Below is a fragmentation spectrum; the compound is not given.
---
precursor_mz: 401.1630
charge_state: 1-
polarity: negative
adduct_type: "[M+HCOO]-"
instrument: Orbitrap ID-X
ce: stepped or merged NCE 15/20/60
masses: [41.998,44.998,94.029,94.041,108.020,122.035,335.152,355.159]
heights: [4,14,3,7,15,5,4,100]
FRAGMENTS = 355.159 C16H21F2N4O3-, 335.152 C16H20FN4O3-, 122.035 C5H4N3O-, 108.020 C4H2N3O-, 94.041 C4H4N3-, 94.029 C5H4NO-, 41.998 CNO-
DIAGNOSTIC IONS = 41.998 = cyanate
FORMULA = C16H22F2N4O3
GROUPS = amide; morpholine; pyrazole
SMILES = O=C(Nc1ccn(CC(=O)N2CCOCC2)n1)C1CCC(F)(F)CC1
